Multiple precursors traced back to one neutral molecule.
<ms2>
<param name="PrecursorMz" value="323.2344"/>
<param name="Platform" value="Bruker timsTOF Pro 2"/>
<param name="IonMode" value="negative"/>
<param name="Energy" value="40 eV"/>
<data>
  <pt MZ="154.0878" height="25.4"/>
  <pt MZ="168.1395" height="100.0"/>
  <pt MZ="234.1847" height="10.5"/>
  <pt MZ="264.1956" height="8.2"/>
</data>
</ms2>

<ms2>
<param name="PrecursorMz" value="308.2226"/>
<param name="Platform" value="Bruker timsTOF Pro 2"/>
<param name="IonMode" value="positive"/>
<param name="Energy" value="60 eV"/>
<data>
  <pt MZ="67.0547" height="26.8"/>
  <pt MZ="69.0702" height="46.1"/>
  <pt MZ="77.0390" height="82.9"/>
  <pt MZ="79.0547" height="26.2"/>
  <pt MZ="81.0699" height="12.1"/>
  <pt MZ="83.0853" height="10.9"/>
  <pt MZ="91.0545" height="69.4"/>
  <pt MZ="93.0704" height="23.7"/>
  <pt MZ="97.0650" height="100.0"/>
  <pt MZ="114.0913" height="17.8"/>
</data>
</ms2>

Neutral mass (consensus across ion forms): 324.2417 from 323.2344 as [M-H]-, 324.2419 from 308.2226 as [M+H-NH3]+
Formula: C18H32N2O3
Fragments: from the [M+H-NH3]+ precursor, 97.0650 C6H9O+; 91.0545 C7H7+; 77.0390 C6H5+; 69.0702 C5H9+; 67.0547 C5H7+
Smiles: CC1(C)CCCC(CC(=O)NC(CC(N)=O)C2CCOCC2)C1
